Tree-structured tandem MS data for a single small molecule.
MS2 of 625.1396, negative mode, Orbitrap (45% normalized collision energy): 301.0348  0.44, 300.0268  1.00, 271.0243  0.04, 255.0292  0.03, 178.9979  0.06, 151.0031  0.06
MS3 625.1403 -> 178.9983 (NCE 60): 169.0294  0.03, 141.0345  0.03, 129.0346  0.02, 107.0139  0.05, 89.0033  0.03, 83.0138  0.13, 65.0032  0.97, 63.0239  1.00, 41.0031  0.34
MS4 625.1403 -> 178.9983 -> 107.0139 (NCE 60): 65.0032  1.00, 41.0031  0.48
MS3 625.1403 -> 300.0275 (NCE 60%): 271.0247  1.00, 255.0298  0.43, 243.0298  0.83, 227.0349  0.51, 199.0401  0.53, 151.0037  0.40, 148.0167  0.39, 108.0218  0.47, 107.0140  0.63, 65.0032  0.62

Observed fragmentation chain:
C27H29O17- -(C12H21O10)-> C15H8O7-
{"adduct": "[M-H]-", "formula": "C27H30O17", "np_class": "Shikimates and Phenylpropanoids; Flavonoids; Flavonols", "name": "Quercetin 3-gentiobioside", "smiles": "Oc1cc(O)c2c(=O)c(OC3OC(COC4OC(CO)C(O)C(O)C4O)C(O)C(O)C3O)c(-c3ccc(O)c(O)c3)oc2c1", "reported_from": "Vicia faba, Vachellia tortilis, Arnica viscosa, Arnica venosa and others"}
